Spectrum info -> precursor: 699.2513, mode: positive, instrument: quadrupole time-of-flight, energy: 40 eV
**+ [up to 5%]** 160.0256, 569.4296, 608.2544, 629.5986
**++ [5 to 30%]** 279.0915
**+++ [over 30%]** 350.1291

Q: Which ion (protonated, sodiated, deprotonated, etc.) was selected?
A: [2M+H]+
Q: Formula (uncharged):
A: C15H19N5O3S
Q: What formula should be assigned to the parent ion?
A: C30H39N10O6S2+
Q: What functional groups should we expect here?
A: amide; morpholine; thiophene
Q: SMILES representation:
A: CC(C)c1n[nH]c(C2CN(C(=O)c3cc(C(N)=O)cs3)CCO2)n1
